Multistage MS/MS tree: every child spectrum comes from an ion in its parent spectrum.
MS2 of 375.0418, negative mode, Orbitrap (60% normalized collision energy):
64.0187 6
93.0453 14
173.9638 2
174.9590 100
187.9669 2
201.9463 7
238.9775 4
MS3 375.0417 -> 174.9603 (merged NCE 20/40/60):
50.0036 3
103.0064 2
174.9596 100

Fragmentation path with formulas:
C17H13Cl2N4O2- -(C11H10N3O)-> C6H3Cl2NO-
Q: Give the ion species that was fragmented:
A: [M-H]-
Q: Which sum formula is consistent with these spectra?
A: C17H14Cl2N4O2
Q: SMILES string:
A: COc1c(Cl)cc(NC(=O)c2cnn(-c3ccccn3)c2C)cc1Cl
